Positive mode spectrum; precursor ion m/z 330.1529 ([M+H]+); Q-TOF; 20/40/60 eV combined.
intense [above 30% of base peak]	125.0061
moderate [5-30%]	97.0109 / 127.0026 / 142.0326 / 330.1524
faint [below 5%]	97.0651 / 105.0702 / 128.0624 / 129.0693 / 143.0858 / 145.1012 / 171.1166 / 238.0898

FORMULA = C19H23NO2S
SMILES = c1cccc(C)c1C1(CNC(=O)c2sccc2C)CCOCC1
